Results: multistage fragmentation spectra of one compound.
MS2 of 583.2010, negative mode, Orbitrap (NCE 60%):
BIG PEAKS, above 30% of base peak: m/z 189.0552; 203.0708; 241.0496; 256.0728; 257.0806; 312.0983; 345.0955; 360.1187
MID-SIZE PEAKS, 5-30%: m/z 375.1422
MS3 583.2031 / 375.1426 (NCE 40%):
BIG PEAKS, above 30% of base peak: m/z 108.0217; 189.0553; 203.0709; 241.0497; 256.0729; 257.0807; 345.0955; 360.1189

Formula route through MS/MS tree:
C27H35O14-, minus C7H12O7 gives C20H23O7-
Question: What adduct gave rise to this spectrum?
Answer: [M+HCOO]-
Question: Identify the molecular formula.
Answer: C26H34O12
Question: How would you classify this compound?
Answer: Lignans, neolignans and related compounds > Lignan glycosides
Question: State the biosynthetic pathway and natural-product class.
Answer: Shikimates and Phenylpropanoids > Lignans > Arylnaphthalene and aryltetralin lignans
Question: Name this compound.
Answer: (+)-Cycloolivil glucoside
Question: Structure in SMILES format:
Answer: OC1C(Oc2ccc(C3c4cc(O)c(OC)cc4CC(O)(CO)C3CO)cc2OC)OC(CO)C(O)C1O
Question: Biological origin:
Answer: Stereospermum cylindricum
